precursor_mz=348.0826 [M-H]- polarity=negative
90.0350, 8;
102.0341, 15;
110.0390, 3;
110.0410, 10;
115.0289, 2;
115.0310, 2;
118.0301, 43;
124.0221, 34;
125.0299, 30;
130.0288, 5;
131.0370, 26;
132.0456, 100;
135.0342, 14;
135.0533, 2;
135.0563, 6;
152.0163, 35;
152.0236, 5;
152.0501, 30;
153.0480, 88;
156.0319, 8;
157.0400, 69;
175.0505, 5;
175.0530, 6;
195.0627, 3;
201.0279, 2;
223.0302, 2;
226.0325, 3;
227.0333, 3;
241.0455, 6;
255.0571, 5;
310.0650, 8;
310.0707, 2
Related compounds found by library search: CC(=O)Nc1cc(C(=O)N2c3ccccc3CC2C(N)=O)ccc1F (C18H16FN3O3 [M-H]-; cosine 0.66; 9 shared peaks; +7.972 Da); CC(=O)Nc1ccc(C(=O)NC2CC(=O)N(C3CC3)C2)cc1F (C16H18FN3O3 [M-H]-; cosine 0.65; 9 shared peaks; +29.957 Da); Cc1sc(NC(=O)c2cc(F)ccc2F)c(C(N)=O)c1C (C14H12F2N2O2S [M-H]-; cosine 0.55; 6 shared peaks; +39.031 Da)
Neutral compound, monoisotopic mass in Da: 349.0896
Candidate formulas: C16H16FN3O3S (+0.7 ppm), C11H16F5N3O2S (+4.4 ppm), C11H11N9O5 (+4.5 ppm), C13H20NO8P (-8.0 ppm); 96 CHNOPSFCl formulas within 10 ppm
Determine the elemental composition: C16H16FN3O3S
For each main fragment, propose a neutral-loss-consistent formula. 157.0400 C9H5N2O-; 153.0480 C7H6FN2O-; 132.0456 C8H6NO-
SMILES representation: CC(=O)Nc1cc(C(=O)Nc2sc(C)c(C)c2C(N)=O)ccc1F
Which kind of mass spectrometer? Bruker timsTOF Pro 2
CE: 60 eV
Collision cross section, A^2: 182.8
